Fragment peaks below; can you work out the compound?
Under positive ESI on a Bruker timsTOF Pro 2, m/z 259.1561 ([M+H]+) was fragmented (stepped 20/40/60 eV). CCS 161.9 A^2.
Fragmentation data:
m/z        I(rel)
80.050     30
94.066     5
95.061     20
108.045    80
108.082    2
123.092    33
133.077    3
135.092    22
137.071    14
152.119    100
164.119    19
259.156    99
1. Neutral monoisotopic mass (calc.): 258.1481
2. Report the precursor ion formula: C14H19N4O+
3. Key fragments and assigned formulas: 152.119 C8H14N3+; 135.092 C8H11N2+; 123.092 C7H11N2+; 108.045 C6H6NO+; 80.050 C5H6N+
4. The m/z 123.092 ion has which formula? C7H11N2+
5. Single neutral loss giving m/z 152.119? C6H5NO
6. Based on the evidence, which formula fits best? C14H18N4O
7. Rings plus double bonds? 8
8. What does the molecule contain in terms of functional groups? tertiary amine; pyridine; pyrrolidine; pyrazole
9. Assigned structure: Cn1cc(C2CCN(Cc3ncccc3O)C2)cn1
